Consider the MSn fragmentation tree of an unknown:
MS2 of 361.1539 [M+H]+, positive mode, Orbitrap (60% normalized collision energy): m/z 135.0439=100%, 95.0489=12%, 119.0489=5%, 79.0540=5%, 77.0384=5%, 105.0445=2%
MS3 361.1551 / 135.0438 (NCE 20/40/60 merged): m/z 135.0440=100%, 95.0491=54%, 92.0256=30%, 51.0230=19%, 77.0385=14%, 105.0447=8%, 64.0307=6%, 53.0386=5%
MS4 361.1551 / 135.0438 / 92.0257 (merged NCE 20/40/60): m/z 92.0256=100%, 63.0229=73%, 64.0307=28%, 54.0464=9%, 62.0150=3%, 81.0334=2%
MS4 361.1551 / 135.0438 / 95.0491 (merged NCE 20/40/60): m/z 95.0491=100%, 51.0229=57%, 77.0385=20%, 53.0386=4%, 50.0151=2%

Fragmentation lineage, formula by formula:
C22H21N2O3+, minus C14H14N2O gives C8H7O2+, minus C2H3O gives C6H4O+
C22H21N2O3+, minus C14H14N2O gives C8H7O2+, minus C2O gives C6H7O+
Formula: C22H20N2O3
Smiles: COc1ccccc1C(=O)Nc1cccc(NC(=O)c2cccc(C)c2)c1
